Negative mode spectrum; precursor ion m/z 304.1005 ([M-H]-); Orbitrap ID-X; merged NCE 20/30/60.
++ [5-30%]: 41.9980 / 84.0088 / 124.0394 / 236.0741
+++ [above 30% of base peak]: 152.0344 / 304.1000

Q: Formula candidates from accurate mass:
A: C10H22Cl2FN3O2 (+1.5 ppm), C16H19NO3S (-2.6 ppm), C6H15ClF3N9 (-4.4 ppm); 20 CHNOPSFCl formulas within 5 ppm
Q: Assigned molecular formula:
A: C16H19NO3S
Q: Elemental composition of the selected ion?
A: C16H18NO3S-
Q: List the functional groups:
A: amide; alcohol; furan; thiophene
Q: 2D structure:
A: O=C(NCC(O)c1ccoc1)C1(c2cccs2)CCCC1
